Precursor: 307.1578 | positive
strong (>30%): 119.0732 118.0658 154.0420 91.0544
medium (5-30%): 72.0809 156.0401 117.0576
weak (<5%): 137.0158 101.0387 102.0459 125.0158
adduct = [M+H]+
formula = C17H23ClN2O
fragments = 154.0420 C8H9ClN+; 119.0732 C8H9N+; 118.0658 C8H8N+
diagnostic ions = 125.0158 = chlorobenzyl; 91.0544 = benzyl/tropylium
smiles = O=C(NCC(c1ccccc1Cl)N1CCCC1)C1CCC1
name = N-[2-(2-chlorophenyl)-2-(pyrrolidin-1-yl)ethyl]cyclobutanecarboxamide
instrument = Bruker timsTOF Pro 2
collision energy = 60 eV
ccs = 171.3
